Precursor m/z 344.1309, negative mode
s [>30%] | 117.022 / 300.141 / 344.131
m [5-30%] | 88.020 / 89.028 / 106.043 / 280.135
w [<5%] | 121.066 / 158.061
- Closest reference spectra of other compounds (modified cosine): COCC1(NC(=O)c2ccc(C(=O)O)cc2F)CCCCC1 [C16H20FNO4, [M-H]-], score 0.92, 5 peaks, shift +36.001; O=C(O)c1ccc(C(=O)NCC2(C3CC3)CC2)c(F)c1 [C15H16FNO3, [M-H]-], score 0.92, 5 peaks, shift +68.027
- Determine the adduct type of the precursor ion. [M-H]-
- neutral_monoisotopic_mass: 345.1376
- Deduce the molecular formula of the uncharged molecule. C19H20FNO4
- Which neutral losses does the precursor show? CO2 (carbon dioxide) to 300.141
- Key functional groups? carboxylic acid; amide; methoxy; benzene ring; aryl fluoride
- SMILES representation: COc1ccccc1CC(C)(C)NC(=O)c1ccc(C(=O)O)cc1F
- Instrument: Bruker timsTOF Pro 2
- Which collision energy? stepped 20/40/60 eV
- Collision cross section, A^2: 189.6
